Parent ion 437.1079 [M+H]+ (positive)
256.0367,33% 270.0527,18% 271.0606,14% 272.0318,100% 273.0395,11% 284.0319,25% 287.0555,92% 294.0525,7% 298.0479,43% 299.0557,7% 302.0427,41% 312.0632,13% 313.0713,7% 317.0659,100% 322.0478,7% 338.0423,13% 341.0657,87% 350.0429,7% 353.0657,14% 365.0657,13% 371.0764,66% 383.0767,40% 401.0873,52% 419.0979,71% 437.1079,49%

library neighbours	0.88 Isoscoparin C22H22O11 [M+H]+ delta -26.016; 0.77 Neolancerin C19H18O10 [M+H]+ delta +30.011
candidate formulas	C20H20O11 (+0.1 ppm), C14H13FN10O6 (+0.6 ppm), C20H19F3N4S2 (+0.7 ppm), C10H26ClN8O3PS2 (+2.5 ppm), C16H20Cl2F2N6O2 (+3.1 ppm); 148 CHNOPSFCl formulas within 5 ppm
formula	C20H20O11
fragments	419.0979 C20H19O10+; 341.0657 C18H13O7+; 317.0659 C16H13O7+; 287.0555 C15H11O6+; 272.0318 C14H8O6+
rdbe	11
class	Organoheterocyclic compounds > Benzopyrans > 1-benzopyrans
smiles	COc1c(O)ccc2c(=O)c3c(O)c(C4OC(CO)C(O)C(O)C4O)c(O)cc3oc12
name	Irisxanthone
instrument	Orbitrap ID-X
collision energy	stepped or merged NCE 15/20/30/60
